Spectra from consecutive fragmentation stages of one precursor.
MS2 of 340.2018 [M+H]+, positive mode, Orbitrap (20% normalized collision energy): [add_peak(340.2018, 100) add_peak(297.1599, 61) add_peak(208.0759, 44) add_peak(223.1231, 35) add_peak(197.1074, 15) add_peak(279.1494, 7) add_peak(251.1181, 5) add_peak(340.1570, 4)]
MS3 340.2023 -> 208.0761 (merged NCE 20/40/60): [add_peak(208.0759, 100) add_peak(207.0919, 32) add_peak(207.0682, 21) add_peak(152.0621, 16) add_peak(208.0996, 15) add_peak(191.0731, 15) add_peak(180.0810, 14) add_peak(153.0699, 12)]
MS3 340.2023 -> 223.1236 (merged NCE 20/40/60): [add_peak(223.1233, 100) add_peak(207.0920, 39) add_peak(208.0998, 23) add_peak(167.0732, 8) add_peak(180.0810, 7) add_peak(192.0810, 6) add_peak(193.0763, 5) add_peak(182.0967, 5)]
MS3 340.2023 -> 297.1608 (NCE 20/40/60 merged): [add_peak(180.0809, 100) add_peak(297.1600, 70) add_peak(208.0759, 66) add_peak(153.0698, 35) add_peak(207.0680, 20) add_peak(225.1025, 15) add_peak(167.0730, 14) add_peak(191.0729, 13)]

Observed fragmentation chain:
C20H26N3O2+ -(C6H16N2O)-> C14H10NO+
C20H26N3O2+ -(C5H11NO2)-> C15H15N2+
C20H26N3O2+ -(C2H5N)-> C18H21N2O2+
Question: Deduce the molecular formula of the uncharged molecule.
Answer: C20H25N3O2
Question: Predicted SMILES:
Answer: CCC(CO)NC(=O)C1C=C2c3cccc4[nH]cc(c34)CC2N(C)C1
Question: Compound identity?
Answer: methylergonovine
